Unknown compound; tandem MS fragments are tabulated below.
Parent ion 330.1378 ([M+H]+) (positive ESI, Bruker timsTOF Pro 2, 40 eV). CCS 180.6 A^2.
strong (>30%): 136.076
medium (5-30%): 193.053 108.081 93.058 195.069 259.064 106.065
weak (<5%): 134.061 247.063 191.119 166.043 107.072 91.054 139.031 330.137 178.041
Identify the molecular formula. C18H20ClN3O. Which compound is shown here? 3-(4-chlorophenyl)-1-(5-ethylpyridine-3-carbonyl)piperazine. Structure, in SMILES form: CCc1cncc(C(=O)N2CCNC(c3ccc(Cl)cc3)C2)c1.
